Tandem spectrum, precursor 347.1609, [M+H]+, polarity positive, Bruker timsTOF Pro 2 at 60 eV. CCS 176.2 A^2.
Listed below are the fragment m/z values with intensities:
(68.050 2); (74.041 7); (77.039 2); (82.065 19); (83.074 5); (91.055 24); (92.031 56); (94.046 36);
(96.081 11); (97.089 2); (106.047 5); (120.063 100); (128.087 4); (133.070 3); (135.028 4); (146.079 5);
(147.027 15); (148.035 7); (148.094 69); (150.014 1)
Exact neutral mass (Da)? 346.1527. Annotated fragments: 148.094 C7H12F2N+; 147.027 C9H7S+; 120.063 C5H8F2N+; 96.081 C6H10N+; 94.046 C3H6F2N+; 92.031 C3H4F2N+; 91.055 C7H7+; 82.065 C5H8N+. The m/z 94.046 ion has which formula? C3H6F2N+. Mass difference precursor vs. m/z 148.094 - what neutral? C9H13NO2S. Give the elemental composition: C16H24F2N2O2S. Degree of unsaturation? 5. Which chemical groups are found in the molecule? tertiary amine, sulfonamide, benzene ring, piperidine. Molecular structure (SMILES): CC(C)c1ccccc1S(=O)(=O)NC1CCN(CC(F)F)CC1. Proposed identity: N-[1-(2,2-difluoroethyl)piperidin-4-yl]-2-(propan-2-yl)benzene-1-sulfonamide.
